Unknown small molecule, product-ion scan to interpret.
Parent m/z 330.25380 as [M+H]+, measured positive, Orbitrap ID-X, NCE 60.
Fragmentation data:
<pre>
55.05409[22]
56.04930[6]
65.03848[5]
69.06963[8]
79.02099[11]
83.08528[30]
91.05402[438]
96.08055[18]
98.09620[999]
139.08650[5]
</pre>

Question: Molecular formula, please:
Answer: C20H31N3O
Question: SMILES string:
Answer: O=C(NC1CCCCC1)N(Cc1ccccc1)CC1CCNCC1
